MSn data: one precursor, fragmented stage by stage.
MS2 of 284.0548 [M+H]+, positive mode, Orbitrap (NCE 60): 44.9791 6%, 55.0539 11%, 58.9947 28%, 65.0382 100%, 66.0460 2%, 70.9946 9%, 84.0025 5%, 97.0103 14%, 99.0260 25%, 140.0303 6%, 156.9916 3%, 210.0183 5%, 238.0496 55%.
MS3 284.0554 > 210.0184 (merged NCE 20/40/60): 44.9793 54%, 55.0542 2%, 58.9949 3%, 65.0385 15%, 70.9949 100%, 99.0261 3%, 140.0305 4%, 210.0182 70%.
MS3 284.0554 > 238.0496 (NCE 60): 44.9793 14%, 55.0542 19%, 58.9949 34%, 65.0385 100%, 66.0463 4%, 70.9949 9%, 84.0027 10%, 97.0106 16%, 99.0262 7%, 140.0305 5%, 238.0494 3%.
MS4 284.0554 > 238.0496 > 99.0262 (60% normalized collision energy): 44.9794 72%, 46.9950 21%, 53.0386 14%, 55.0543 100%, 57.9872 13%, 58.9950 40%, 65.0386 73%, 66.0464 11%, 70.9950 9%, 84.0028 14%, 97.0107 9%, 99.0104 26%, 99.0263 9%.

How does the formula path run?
C13H12F2NO2S+ -(C3H6O2)-> C10H6F2NS+
C13H12F2NO2S+ -(CH2O2)-> C12H10F2NS+
{"formula": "C13H11F2NO2S", "smiles": "c1sc(-c2c(F)cccc2F)nc1C(C)(C)C(=O)O"}
